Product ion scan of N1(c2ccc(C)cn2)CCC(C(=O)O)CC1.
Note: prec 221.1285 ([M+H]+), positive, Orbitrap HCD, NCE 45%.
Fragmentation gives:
strong (>30%)	121.0759 [C7H9N2+]
medium (5-30%)	109.0760 [C6H9N2+], 110.0600 [C6H8NO+], 147.0916 [C9H11N2+], 173.1074 [C11H13N2+], 175.1230 [C11H15N2+], 185.1073 [C12H13N2+], 203.1178 [C12H15N2O+]
weak (<5%)	55.0542 [C4H7+], 67.0541 [C5H7+], 159.0916 [C10H11N2+], 221.1284 [C12H17N2O2+]
